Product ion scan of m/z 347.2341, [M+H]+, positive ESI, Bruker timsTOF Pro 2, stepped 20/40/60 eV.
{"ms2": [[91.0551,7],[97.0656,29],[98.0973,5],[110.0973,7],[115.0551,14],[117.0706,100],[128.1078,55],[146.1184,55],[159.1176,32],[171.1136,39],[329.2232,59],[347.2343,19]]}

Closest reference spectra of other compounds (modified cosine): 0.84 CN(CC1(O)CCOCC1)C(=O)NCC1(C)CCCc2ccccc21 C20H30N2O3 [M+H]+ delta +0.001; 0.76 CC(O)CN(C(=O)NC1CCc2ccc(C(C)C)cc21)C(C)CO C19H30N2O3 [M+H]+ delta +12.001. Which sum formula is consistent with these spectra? C20H30N2O3. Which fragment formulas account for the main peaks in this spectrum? 329.2232 C20H29N2O2+, 171.1136 C8H15N2O2+, 146.1184 C7H16NO2+, 128.1078 C7H14NO+, 117.0706 C9H9+. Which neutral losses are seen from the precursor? H2O (water) to 329.2232. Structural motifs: alcohol, urea, benzene ring. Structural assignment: CC1CCCc2ccccc2C1NC(=O)N(C)CC1(O)CCOCC1. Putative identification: 1-[(4-hydroxyoxan-4-yl)methyl]-1-methyl-3-{6-methyl-6,7,8,9-tetrahydro-5H-benzo[7]annulen-5-yl}urea.
